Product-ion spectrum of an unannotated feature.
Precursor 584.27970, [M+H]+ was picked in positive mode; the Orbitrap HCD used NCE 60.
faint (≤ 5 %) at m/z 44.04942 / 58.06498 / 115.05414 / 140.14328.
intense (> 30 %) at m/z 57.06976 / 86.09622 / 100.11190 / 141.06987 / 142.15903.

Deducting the [M+H]+ adduct from the precursor gives 584.27970 - 1.0073 = 583.2724 Da.
Formula: C33H43Cl2N3O2, -1.4 ppm, RDBE 13 (one of 197 candidates at 5 ppm).
What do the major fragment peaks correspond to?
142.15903 C9H20N+, loss of C24H24Cl2N2O2
141.06987 C11H9+, loss of C22H35Cl2N3O2
100.11190 C6H14N+, loss of C27H30Cl2N2O2
86.09622 C5H12N+, loss of C28H32Cl2N2O2
57.06976 C4H9+, loss of C29H35Cl2N3O2; butyl cation
Cleavage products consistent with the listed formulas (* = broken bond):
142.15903 *CN(CC(C)C)CC(C)C
141.06987 *Cc1ccc2ccccc2c1
The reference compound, CC(C)CN(CC(=O)N1CCN(CC(OCc2ccc3ccccc3c2)c2ccc(Cl)cc2Cl)CC1)CC(C)C, has the formula C33H43Cl2N3O2.
